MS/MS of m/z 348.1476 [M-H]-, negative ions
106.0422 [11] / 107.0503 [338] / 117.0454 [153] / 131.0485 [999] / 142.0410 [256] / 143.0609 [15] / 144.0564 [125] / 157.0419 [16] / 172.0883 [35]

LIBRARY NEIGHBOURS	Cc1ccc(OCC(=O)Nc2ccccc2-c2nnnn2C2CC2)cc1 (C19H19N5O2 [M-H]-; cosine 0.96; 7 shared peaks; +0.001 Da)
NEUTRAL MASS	349.1539
FORMULA	C19H19N5O2
FRAGMENTS	142.0410 C8H4N3-; 131.0485 C9H7O-; 107.0503 C7H7O-
SMILES	Cc1ccccc1OCC(=O)Nc1ccccc1-c1nnnn1C1CC1
INSTRUMENT	Bruker timsTOF Pro 2
COLLISION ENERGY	60 eV
CCS	180.6
